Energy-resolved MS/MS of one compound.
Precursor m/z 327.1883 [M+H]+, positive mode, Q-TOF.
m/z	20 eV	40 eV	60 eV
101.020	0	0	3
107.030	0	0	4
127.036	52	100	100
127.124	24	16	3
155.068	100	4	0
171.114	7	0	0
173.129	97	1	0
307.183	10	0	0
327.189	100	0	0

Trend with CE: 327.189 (C17H25F2N2O2+) dominant early, 127.036 (C7H5F2+) dominant late.
Q: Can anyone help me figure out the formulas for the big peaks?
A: 307.183 C17H24FN2O2+, 173.129 C8H17N2O2+, 155.068 C9H9F2+, 127.124 C7H15N2+, 127.036 C7H5F2+
Q: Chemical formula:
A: C17H24F2N2O2
Q: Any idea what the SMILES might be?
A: CCC(C(=O)O)N1CCN(C(CC)c2ccc(F)cc2F)CC1
